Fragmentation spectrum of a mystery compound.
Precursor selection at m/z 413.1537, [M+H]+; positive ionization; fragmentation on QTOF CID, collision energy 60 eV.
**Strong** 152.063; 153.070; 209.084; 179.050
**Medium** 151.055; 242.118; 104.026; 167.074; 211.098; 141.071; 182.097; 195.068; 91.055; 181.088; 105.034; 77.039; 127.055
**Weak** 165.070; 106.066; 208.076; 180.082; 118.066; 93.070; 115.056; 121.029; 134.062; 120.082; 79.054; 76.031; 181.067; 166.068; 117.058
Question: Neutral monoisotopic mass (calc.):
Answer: 412.1457
Question: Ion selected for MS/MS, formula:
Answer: C22H25N2O4S+
Question: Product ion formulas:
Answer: 208.076 C14H10NO+; 182.097 C13H12N+; 179.050 C13H7O+; 106.066 C7H8N+; 105.034 C7H5O+; 104.026 C7H4O+; 91.055 C7H7+; 77.039 C6H5+
Question: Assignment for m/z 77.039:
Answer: C6H5+
Question: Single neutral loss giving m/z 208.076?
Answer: C8H15NO3S
Question: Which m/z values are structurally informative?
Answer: 105.034 = benzoyl; 77.039 = phenyl
Question: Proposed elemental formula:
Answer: C22H24N2O4S
Question: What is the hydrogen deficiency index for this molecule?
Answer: 12
Question: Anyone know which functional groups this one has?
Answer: amide; alcohol; sulfonamide; benzene ring; pyrrolidine
Question: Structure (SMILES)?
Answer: CN(C(=O)c1ccc(S(=O)(=O)N2CC3CC4CC3C2C4O)cc1)c1ccccc1
